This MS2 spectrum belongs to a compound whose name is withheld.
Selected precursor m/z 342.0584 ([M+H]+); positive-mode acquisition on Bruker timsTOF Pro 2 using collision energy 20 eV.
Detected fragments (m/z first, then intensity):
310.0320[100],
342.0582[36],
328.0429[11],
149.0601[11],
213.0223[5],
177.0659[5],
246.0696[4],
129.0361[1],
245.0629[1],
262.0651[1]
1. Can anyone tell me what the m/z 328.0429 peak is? C12H14N3O4S2+
2. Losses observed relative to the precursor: CH4O (methanol) to 310.0320
3. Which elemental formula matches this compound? C13H15N3O4S2
4. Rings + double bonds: 8
5. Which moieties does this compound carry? ester, methoxy, aniline nitrogen, sulfonamide, benzene ring
6. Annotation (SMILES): CCc1nnc(NS(=O)(=O)c2ccc(C)c(C(=O)OC)c2)s1
